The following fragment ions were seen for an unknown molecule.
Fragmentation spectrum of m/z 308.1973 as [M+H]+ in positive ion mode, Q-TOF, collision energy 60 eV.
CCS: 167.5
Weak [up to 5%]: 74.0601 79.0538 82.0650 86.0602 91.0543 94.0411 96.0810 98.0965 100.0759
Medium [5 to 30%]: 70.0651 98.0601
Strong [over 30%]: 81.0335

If [M+H]+ is correct, the neutral compound is 308.1973 - 1.0073 = 307.1900 Da.
Accurate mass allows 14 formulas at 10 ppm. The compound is C16H25N3O3 (+1.4 ppm, 6 rings plus double bonds).
Peak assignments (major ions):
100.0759 C5H10NO+, loss of C11H16N2O2; methylene-morpholinium
98.0965 C6H12N+, loss of C10H14N2O3
98.0601 C5H8NO+, loss of C11H18N2O2
81.0335 C5H5O+, loss of C11H21N3O2
74.0601 C3H8NO+, loss of C13H18N2O2
70.0651 C4H8N+, loss of C12H18N2O3
Assigned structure CN(CC1CC1)CC1CN(C(=O)NCc2ccco2)CCO1; molecular formula C16H25N3O3.
